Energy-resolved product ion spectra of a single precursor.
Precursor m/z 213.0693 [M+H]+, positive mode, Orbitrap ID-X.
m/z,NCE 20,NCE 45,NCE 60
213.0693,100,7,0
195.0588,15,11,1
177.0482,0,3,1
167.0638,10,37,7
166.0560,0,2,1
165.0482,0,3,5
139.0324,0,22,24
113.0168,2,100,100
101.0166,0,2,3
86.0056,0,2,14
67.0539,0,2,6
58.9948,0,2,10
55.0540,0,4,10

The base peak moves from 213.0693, C9H13N2O2S+, at the lowest energy to 113.0168, C4H5N2S+, at the highest.
Key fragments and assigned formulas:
195.0588 C9H11N2OS+; 167.0638 C8H11N2S+; 139.0324 C6H7N2S+; 113.0168 C4H5N2S+; 86.0056 C3H4NS+; 55.0540 C4H7+
Formula:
C9H12N2O2S
Annotated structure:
O=C(O)C1CCN(c2nccs2)CC1
